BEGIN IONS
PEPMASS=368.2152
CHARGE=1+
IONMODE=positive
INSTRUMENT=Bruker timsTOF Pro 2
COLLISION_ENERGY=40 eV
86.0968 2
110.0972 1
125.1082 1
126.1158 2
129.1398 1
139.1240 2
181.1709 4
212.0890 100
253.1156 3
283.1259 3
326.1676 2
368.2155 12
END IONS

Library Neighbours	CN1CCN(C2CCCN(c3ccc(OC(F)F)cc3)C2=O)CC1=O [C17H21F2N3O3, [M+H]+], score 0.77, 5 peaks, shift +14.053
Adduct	[M+H]+
Formula	C19H27F2N3O2
Rdbe	7
Smiles	CC(C)N1CCN(C2CCCN(c3ccc(OC(F)F)cc3)C2=O)CC1
